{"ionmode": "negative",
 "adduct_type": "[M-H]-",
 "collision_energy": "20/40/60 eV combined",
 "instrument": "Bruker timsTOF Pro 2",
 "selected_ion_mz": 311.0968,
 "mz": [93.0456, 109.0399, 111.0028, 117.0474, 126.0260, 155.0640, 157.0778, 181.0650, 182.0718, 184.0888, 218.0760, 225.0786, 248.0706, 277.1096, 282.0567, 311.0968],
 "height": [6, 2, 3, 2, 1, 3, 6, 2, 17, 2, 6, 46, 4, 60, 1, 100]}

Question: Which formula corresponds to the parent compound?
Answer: C16H16N4OS
Question: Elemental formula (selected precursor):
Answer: C16H15N4OS-
Question: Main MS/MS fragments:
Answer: 218.0760 C11H12N3S-, 182.0718 C11H8N3-, 157.0778 C10H9N2-, 93.0456 C5H5N2-
Question: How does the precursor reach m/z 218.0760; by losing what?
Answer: C5H3NO
Question: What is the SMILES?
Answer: CCc1cnc(NC(=O)c2cccn2Cc2ccncc2)s1
